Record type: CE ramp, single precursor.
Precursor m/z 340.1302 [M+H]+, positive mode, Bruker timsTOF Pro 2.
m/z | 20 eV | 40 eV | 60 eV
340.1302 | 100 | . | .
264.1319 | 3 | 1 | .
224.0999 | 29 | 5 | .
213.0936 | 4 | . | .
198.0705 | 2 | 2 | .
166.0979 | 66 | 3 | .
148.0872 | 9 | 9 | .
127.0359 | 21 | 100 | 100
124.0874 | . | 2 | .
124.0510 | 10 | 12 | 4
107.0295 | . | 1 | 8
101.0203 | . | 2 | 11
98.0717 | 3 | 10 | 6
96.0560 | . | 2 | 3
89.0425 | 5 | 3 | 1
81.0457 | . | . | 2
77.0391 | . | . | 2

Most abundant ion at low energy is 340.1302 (C16H20F2N3OS+); at high energy it is 127.0359 (C7H5F2+).
Fragments	224.0999 C11H12F2N3+; 166.0979 C8H12N3O+; 127.0359 C7H5F2+; 124.0510 C5H6N3O+
Formula	C16H19F2N3OS
Smiles	CCC(SC)C(=O)Nc1c(C)cnn1Cc1cc(F)ccc1F
